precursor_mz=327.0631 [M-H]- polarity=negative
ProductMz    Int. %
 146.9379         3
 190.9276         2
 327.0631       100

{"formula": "C17H16N2OS2", "instrument": "Orbitrap ID-X", "collision_energy": "20% (normalized)"}
